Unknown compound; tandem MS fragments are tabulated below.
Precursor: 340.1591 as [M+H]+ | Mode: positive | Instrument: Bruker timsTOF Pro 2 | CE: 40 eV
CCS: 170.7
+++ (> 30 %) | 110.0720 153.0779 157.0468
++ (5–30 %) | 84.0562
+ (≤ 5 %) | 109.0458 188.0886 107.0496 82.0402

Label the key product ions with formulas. 157.0468 C8H7F2O+; 84.0562 C3H6N3+. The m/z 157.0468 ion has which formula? C8H7F2O+. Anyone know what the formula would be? C15H19F2N5O2. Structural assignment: Cn1cnnc1C(C)NC(=O)N(C)Cc1cccc(OC(F)F)c1.
